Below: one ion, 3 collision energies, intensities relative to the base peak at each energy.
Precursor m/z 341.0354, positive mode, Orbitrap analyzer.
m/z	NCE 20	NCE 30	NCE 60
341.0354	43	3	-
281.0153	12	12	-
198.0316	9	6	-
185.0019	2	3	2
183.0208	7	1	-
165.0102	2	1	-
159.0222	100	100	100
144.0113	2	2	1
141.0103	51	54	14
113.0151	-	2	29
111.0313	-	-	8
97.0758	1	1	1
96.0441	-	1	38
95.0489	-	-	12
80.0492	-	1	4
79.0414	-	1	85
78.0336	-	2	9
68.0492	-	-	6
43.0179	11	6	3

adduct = [M+H]+
formula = C14H13ClN2O4S
smiles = O=C(O)CC(NS(=O)(=O)c1cccnc1)c1cccc(Cl)c1
